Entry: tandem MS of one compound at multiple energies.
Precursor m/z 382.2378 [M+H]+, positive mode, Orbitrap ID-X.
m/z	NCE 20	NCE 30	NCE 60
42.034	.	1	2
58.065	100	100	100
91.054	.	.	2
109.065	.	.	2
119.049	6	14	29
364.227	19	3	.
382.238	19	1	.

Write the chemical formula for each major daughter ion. 364.227 C24H30NO2+, 119.049 C8H7O+, 58.065 C3H8N+. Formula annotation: C24H31NO3. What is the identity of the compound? Ansofaxine. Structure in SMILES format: Cc1ccc(C(=O)Oc2ccc(C(CN(C)C)C3(O)CCCCC3)cc2)cc1.
